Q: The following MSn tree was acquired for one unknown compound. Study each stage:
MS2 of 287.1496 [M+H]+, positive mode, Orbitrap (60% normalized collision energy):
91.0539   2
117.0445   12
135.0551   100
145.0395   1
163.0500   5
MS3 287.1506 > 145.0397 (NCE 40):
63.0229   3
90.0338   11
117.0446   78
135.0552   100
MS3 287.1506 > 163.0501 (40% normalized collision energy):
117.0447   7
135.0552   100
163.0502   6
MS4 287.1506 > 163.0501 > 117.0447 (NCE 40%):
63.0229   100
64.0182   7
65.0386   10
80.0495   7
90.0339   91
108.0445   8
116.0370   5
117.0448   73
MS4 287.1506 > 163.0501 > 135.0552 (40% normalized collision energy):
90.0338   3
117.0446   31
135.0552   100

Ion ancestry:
C15H19N4O2+ -(C7H14N2O)-> C8H5N2O+
So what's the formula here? C15H18N4O2
Predicted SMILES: CN1CCOC2CN(C(=O)c3ccc4cc[nH]c4n3)CC21
